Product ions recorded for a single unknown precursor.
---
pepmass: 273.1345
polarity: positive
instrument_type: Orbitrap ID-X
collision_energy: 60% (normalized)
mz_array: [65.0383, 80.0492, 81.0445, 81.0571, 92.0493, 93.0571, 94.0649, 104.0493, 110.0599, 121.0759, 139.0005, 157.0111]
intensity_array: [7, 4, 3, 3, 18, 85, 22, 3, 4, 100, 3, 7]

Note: [M+H]+ assumed; M = 273.1345 - 1.0073 = 272.1272 Da.
Formula: C14H16N4O2, -0.4 ppm, RDBE 9 (one of 11 candidates at 5 ppm).
How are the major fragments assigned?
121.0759 C7H9N2+, loss of C7H8N2O2
110.0599 C6H8NO+, loss of C8H9N3O
94.0649 C6H8N+, loss of C8H9N3O2
93.0571 C6H7N+, loss of C8H10N3O2
92.0493 C6H6N+, loss of C8H11N3O2
80.0492 C5H6N+, loss of C9H11N3O2
65.0383 C5H5+, loss of C9H12N4O2
Here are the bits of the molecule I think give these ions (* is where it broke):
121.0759 *C1CCCc2cn[nH]c21
110.0599 *OCc1cccnc1
94.0649 *Cc1cccnc1
93.0571 *Cc1cccnc1
Verdict: O=C(NOCc1cccnc1)C1CCCc2cn[nH]c21 (formula C14H16N4O2).
